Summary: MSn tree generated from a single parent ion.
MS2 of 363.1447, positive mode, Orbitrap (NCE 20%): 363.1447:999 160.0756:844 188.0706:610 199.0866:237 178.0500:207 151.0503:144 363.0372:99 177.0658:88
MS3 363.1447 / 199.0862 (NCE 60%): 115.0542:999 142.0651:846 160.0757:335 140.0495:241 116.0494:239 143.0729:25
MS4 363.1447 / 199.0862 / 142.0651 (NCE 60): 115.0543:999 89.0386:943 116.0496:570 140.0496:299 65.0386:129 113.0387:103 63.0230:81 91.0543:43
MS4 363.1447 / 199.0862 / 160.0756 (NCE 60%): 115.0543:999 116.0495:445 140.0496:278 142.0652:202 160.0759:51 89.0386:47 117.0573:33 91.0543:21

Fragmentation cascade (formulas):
C20H19N4O3+, minus C8H8N2O2 gives C12H11N2O+, minus C2H3NO gives C10H8N+
C20H19N4O3+, minus C8H8N2O2 gives C12H11N2O+, minus C2HN gives C10H10NO+
Q: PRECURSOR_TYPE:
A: [M+H]+
Q: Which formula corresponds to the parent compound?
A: C20H18N4O3
Q: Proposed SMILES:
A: Cc1cc2ccccc2nc1C(=O)N1CC2CC1C2c1ocnc1C(N)=O
